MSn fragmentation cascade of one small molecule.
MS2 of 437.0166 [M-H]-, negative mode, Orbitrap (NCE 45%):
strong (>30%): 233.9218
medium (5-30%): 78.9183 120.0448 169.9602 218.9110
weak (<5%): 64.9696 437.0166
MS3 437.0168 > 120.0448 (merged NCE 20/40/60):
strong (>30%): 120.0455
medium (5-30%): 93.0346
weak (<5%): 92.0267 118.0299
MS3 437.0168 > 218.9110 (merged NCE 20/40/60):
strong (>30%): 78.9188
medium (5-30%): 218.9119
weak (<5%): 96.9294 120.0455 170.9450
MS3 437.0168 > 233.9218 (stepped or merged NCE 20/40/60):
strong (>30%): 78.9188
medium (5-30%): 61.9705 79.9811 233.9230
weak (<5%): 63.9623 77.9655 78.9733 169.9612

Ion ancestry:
C18H18BrN2O4S- -(C11H12BrNO3S)-> C7H6NO-
C18H18BrN2O4S- -(C12H14N2O2)-> C6H4BrO2S-
C18H18BrN2O4S- -(C12H13NO2)-> C6H5BrNO2S-
Suggest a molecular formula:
C18H19BrN2O4S
Write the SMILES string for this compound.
c1(N2CC(CNS(=O)(=O)c3ccc(Br)cc3)CC2=O)ccc(OC)cc1
